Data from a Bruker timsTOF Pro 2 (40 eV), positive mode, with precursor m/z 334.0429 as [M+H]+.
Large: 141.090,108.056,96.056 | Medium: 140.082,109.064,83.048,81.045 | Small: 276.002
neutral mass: 333.0350
formula: C12H13ClFN3O3S
rdbe: 7
smiles: COCCn1ccc(NS(=O)(=O)c2cc(F)ccc2Cl)n1
